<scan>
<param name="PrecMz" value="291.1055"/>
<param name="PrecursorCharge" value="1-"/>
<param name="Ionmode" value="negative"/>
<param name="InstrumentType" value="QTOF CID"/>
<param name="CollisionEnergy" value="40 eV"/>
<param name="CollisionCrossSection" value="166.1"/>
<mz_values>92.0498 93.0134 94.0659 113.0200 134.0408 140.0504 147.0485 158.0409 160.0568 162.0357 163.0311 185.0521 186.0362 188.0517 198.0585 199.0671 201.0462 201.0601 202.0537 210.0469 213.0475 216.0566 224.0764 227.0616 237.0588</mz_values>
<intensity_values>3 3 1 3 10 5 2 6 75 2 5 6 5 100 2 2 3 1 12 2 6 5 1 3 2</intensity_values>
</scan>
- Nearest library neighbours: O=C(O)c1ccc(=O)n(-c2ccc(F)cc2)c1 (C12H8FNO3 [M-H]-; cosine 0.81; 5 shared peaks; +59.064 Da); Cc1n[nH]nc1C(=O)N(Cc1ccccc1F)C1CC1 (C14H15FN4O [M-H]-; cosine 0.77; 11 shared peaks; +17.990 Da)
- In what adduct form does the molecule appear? [M-H]-
- What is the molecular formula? C14H14F2N4O
- Assign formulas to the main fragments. 188.0517 C11H7FNO-, 160.0568 C10H7FN-, 134.0408 C8H5FN-
- SMILES: Cc1n[nH]nc1C(=O)N(Cc1ccc(F)cc1F)C1CC1
